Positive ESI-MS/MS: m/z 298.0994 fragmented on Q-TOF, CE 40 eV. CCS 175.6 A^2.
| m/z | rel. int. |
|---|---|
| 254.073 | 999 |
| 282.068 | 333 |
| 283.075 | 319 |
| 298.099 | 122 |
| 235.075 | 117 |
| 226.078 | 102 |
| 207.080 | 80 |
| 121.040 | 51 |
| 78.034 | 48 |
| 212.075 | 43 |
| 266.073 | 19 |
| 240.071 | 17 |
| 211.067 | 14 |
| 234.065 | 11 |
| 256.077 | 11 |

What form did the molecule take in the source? [M+H]+
Which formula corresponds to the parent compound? C16H12FN3O2
Can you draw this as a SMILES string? COc1cc(C=Cc2nc3cnccc3c(=O)[nH]2)ccc1F
